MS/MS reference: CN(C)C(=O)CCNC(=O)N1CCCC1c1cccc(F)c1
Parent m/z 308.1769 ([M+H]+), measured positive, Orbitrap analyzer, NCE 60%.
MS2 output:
x: [192.0816, 164.0868, 149.0757, 147.0599, 143.0812, 134.0523, 129.0694, 109.0444, 100.0753, 72.0804, 72.0440, 69.0331, 46.0649]
rel_int: [0.065, 0.040, 1.000, 0.068, 0.024, 0.044, 0.087, 0.430, 0.217, 0.025, 0.199, 0.029, 0.145]
